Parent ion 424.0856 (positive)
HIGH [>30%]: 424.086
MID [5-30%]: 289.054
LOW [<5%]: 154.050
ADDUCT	[M+H]+
CANDIDATE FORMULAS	C22H15ClFN3O3 (-0.6 ppm), C12H21ClF2N3O7P (+2.3 ppm), C18H16F2N3O5P (-2.9 ppm), C12H15F6N5O3S (-3.9 ppm); 120 CHNOPSFCl formulas within 5 ppm
FORMULA	C22H15ClFN3O3
GROUPS	amide, benzene ring, pyridine, aryl fluoride, aryl chloride
SMILES	Cc1ccc(C(=O)Nc2ccc(Oc3ccnc4cc(Cl)ccc34)c(F)c2)c(=O)[nH]1
NAME	N-{4-[(7-chloroquinolin-4-yl)oxy]-3-fluorophenyl}-6-methyl-2-oxo-1,2-dihydropyridine-3-carboxamide
INSTRUMENT	Orbitrap ID-X
COLLISION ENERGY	NCE 20%
